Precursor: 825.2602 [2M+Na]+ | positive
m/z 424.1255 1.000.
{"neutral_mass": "401.1351", "formula": "C21H18F3N3O2", "precursor_ion": "C42H36F6N6NaO4+", "instrument": "Bruker timsTOF Pro 2", "collision_energy": "40 eV", "ccs": "286.7"}
